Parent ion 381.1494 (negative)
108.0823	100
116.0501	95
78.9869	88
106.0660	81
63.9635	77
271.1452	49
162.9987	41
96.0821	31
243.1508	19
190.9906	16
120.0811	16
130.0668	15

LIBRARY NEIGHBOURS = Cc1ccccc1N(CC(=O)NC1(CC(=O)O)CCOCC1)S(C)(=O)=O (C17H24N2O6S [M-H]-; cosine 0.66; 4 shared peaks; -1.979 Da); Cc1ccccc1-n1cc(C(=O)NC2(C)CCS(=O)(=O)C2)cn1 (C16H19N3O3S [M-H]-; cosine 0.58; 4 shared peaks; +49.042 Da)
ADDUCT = [M-H]-
CANDIDATE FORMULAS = C16H20F2N6O3 (+0.5 ppm), C18H26N2O5S (+1.1 ppm), C16H23FN6O2S (-5.4 ppm); 105 CHNOPSFCl formulas within 10 ppm
FORMULA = C18H26N2O5S
GROUPS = ester; amide; methoxy; aniline nitrogen; sulfonamide; benzene ring
SMILES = COC(=O)C1(NC(=O)CN(c2ccccc2C)S(C)(=O)=O)CCCCC1
INSTRUMENT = Bruker timsTOF Pro 2
COLLISION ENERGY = 60 eV
CCS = 188.4
